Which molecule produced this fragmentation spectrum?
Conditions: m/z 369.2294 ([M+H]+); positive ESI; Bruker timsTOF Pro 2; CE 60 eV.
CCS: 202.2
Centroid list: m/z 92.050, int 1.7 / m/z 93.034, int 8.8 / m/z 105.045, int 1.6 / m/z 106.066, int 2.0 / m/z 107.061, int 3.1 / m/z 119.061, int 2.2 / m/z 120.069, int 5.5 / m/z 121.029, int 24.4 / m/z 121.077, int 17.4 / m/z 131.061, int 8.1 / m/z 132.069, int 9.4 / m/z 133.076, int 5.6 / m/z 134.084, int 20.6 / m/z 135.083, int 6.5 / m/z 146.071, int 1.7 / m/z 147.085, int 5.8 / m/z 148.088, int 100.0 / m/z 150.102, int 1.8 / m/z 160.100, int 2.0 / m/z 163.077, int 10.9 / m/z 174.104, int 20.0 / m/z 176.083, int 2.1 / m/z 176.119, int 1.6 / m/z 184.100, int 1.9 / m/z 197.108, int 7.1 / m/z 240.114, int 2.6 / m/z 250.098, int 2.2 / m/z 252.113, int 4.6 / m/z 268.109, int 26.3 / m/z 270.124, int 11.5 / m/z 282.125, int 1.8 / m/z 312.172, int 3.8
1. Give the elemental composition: C21H28N4O2
2. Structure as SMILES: CCCOc1cccc(C(=O)NCc2ccnc(N3CCN(C)CC3)c2)c1
3. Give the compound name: N-{[2-(4-methylpiperazin-1-yl)pyridin-4-yl]methyl}-3-propoxybenzamide
